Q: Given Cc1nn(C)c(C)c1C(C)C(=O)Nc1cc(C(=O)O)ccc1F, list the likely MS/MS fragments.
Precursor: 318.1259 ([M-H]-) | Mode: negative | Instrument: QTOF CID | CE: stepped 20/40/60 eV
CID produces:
**<5%** 238.099; 147.093; 90.035
**5-30%** 298.121; 274.138; 239.107; 118.030; 110.041; 108.046; 107.038
**>30%** 318.127; 254.131
